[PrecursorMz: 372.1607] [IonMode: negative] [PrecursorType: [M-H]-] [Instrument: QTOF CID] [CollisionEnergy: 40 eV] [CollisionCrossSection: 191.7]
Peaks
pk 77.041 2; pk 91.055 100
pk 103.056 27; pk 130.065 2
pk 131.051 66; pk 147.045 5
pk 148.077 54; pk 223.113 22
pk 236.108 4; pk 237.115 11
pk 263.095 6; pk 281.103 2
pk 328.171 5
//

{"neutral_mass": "373.1678", "formula": "C24H23NO3", "rdbe": "14", "smiles": "O=C(CCc1ccccc1C(=O)O)NC(Cc1ccccc1)c1ccccc1"}
